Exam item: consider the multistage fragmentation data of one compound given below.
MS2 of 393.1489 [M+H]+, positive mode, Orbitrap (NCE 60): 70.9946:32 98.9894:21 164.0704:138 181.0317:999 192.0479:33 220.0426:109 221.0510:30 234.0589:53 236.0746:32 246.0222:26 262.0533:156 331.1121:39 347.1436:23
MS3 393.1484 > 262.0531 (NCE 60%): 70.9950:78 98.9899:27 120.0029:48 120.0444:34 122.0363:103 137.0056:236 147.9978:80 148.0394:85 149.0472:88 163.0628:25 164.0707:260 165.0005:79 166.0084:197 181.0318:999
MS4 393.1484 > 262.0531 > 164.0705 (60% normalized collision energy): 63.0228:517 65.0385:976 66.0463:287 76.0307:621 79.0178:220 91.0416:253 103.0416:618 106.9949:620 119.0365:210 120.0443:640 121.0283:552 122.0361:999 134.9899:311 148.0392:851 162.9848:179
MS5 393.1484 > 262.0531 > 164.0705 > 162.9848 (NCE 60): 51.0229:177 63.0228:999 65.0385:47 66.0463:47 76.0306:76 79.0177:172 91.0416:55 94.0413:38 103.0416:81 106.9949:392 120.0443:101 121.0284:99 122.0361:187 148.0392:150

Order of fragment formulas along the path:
C19H25N2O5S+ -(C6H13NO2)-> C13H12NO3S+
- Proposed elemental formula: C19H24N2O5S
- Output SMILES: COc1ccc(-c2nc(C)c(C(=O)NC(CC(C)C)C(=O)O)s2)cc1OC
- Name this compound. EiM08-12818
